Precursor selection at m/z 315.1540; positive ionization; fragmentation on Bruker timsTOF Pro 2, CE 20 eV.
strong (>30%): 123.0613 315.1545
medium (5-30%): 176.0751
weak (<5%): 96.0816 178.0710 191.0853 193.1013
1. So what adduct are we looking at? [M+H]+
2. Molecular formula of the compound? C15H23FN2O2S
3. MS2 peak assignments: 176.0751 C7H14NO2S+, 123.0613 C8H8F+
4. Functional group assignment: secondary amine, sulfonamide, benzene ring, piperidine, aryl fluoride
5. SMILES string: Cc1ccc(CNC2CCN(S(C)(=O)=O)CC2C)cc1F
6. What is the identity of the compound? N-[(3-fluoro-4-methylphenyl)methyl]-1-methanesulfonyl-3-methylpiperidin-4-amine
